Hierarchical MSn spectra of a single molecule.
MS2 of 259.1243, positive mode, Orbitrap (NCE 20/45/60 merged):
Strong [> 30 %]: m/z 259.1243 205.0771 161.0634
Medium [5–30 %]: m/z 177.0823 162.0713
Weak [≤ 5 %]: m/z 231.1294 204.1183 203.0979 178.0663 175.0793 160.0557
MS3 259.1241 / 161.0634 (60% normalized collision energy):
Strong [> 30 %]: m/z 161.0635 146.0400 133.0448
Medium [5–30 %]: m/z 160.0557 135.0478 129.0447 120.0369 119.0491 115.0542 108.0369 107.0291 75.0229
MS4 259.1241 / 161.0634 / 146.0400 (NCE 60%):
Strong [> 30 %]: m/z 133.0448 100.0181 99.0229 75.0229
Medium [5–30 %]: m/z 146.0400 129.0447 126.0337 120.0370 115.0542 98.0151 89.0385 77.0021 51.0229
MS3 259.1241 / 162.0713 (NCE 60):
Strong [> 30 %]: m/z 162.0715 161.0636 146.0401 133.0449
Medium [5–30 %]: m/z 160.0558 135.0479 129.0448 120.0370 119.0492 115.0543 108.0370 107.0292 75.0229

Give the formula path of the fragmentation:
C15H16FN2O+, minus C5H8NO gives C10H8FN+, minus CH3 gives C9H5FN+
C15H16FN2O+, minus C5H7NO gives C10H9FN+
Q: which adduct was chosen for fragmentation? [M+H]+. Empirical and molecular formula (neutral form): C15H15FN2O. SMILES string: Cc1cc(C(=O)NCC2CC2)c2ccc(F)cc2n1.
